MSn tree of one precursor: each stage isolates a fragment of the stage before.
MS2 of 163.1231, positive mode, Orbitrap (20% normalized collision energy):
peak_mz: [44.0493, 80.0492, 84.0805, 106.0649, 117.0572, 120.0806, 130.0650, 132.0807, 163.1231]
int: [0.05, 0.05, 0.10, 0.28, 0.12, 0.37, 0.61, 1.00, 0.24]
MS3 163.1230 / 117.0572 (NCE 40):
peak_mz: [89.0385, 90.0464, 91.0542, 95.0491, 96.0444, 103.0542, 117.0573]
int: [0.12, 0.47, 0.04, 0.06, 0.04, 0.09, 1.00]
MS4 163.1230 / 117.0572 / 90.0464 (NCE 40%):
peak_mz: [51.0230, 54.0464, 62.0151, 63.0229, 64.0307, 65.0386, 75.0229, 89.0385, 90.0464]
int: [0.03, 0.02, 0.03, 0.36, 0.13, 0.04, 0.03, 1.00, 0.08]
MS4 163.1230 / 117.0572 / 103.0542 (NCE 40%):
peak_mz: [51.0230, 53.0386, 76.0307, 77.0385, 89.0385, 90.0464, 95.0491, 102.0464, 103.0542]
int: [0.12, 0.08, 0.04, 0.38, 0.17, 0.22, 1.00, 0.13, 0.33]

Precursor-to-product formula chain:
C10H15N2+, minus C2H8N gives C8H7N+, minus CHN gives C7H6+
C10H15N2+, minus C2H8N gives C8H7N+, minus N gives C8H7+
Adduct	[M+H]+
Formula	C10H14N2
Class	Organoheterocyclic compounds > Pyridines and derivatives
Np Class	Alkaloids; Nicotinic acid alkaloids
Name	Metanicotine
Smiles	CNCCC=Cc1cccnc1
